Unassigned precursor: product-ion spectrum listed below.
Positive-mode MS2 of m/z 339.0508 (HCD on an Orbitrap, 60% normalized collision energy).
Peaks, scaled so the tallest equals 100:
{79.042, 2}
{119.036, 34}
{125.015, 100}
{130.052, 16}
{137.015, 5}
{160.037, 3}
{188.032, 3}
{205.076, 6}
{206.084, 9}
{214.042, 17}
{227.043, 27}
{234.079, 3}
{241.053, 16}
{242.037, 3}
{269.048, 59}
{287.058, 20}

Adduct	[M+H]+
Neutral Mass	338.0434
Formula	C16H10ClF3N2O
Rdbe	11
Groups	ketone, benzene ring, pyridine, imidazole, trifluoromethyl, aryl chloride
Smiles	O=C(c1nc(Cc2ccc(Cl)cc2)n2ccccc12)C(F)(F)F
